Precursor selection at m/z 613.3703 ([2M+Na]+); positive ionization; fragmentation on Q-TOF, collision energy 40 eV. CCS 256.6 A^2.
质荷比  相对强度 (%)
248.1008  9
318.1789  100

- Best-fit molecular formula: C15H25N3O3
- Annotated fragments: 318.1789 C15H25N3NaO3+, 248.1008 C10H15N3NaO3+
- Compound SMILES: c1(C(=O)NCCNC(=O)C(C)C)cc(C(CC)CC)no1
- Name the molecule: 2-methyl-N-(2-{[3-(pentan-3-yl)-1,2-oxazol-5-yl]formamido}ethyl)propanamide
